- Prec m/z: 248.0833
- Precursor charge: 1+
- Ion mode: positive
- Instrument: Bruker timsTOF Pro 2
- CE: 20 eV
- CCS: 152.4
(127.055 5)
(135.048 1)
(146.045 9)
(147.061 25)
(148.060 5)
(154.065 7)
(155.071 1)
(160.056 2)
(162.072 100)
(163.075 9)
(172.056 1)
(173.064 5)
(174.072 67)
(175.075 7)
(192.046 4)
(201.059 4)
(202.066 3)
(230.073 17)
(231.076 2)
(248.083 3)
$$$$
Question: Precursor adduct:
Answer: [M+H]+
Question: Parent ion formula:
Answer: C12H11FN3O2+
Question: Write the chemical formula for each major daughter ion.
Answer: 230.073 C12H9FN3O+
Question: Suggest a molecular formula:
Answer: C12H10FN3O2
Question: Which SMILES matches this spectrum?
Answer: O=C(O)c1nnn(-c2cccc(F)c2)c1C1CC1
